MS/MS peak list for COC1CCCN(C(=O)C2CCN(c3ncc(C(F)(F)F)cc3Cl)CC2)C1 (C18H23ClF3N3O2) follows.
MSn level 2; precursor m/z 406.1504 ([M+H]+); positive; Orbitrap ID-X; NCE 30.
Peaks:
| m/z | rel. int. | ion |
|---|---|---|
| 84.0805 | 7 | C5H10N+ |
| 116.1067 | 35 | C6H14NO+ |
| 135.0916 | 2 | C8H11N2+ |
| 138.9944 | 14 |  |
| 209.0087 | 22 | C7H5ClF3N2+ |
| 210.1491 | 4 | C12H20NO2+ |
| 263.0557 | 27 | C11H11ClF3N2+ |
| 291.0509 | 100 | C12H11ClF3N2O+ |
| 406.1500 | 9 | C18H24ClF3N3O2+ |
